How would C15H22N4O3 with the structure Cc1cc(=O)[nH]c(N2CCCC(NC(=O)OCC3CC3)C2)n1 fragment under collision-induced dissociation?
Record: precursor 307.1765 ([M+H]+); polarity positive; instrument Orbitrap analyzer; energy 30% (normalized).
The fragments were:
m/z|rel. int.|annotation
55.0542|39|C4H7+
84.0806|3|C5H10N+
138.0661|8|C6H8N3O+
164.0817|2|C8H10N3O+
192.1130|100|C10H14N3O+
209.1396|21|C10H17N4O+
221.1396|3|C11H17N4O+
235.1189|56|C11H15N4O2+
246.1599|12|
253.1292|12|C11H17N4O3+
263.1864|10|C14H23N4O+
307.1763|17|C15H23N4O3+
